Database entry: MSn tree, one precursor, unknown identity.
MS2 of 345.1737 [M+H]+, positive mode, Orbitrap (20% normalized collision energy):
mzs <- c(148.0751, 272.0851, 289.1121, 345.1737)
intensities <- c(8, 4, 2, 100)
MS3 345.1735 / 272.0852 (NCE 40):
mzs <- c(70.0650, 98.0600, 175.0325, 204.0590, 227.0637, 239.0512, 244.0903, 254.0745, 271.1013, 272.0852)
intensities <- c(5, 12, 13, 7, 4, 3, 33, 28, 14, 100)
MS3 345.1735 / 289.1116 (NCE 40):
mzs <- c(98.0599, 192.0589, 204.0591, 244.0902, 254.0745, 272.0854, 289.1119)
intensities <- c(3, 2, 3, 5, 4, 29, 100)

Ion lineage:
C18H25N4OS+, minus C4H11N gives C14H14N3OS+
C18H25N4OS+, minus C4H8 gives C14H17N4OS+
Give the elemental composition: C18H24N4OS. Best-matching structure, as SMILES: c12c(N3CCC(C(=O)NC(C)(C)C)C3)ncnc1sc1c2CCC1.
